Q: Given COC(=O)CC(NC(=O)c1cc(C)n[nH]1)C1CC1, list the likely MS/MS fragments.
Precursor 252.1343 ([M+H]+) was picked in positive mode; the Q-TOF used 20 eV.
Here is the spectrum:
strong (>30%): 127.0753 [C7H11O2+] 126.0665 [C5H8N3O+] 109.0400 [C5H5N2O+] 85.0653 [C5H9O+]
medium (5-30%): 220.1080 [C11H14N3O2+] 178.0977 [C9H12N3O+] 95.0496 [C6H7O+]
weak (<5%): 252.1345 [C12H18N3O3+] 203.0815 [C11H11N2O2+] 138.0667 [C6H8N3O+] 112.0758 [C6H10NO+] 67.0548 [C5H7+]
